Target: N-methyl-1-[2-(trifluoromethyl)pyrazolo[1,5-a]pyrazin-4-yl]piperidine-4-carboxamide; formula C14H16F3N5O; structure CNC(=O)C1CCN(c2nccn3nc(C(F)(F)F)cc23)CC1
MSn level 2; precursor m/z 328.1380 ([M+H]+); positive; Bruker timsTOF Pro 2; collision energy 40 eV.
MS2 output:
- 215.054 (100) "C8H6F3N4+",
- 241.070 (19) "C10H8F3N4+",
- 253.072 (2) "C11H8F3N4+",
- 267.086 (2) "C12H10F3N4+",
- 269.101 (26) "C12H12F3N4+",
- 279.086 (5) "C13H10F3N4+",
- 297.096 (7) "C13H12F3N4O+"
Ion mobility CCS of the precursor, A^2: 171.6
